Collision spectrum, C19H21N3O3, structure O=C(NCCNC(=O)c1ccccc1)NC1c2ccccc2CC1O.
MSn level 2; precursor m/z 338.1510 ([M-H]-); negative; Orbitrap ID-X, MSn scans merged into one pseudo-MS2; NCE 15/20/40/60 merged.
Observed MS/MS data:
41.9983=100.0
44.0140=20.1
85.0407=15.9
130.0423=2.4
130.0661=3.7
146.0612=19.6
148.0764=22.5
156.0450=2.2
163.0875=82.6
174.0559=15.0
189.0664=58.6
320.1400=24.0
338.1512=15.8
